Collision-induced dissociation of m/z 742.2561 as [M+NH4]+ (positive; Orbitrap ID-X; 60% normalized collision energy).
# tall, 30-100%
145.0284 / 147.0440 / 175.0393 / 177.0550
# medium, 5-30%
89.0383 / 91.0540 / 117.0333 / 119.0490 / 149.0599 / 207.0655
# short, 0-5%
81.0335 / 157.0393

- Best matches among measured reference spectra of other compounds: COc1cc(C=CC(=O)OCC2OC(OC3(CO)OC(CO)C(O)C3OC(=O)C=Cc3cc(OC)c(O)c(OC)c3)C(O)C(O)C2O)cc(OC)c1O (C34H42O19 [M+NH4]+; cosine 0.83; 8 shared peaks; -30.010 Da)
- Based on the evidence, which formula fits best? C33H40O18
- Annotate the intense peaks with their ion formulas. 207.0655 C11H11O4+, 177.0550 C10H9O3+, 175.0393 C10H7O3+, 147.0440 C9H7O2+, 145.0284 C9H5O2+, 119.0490 C8H7O+, 117.0333 C8H5O+, 91.0540 C7H7+
- NP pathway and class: Shikimates and Phenylpropanoids / Phenylpropanoids (C6-C3)
- Name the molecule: 1-Sinapoyl-2-feruloylgentiobiose
- Top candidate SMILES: COc1cc(C=CC(=O)OC2C(OC(=O)C=Cc3cc(OC)c(O)c(OC)c3)OC(COC3OC(CO)C(O)C(O)C3O)C(O)C2O)ccc1O
- Genus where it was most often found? Brassica
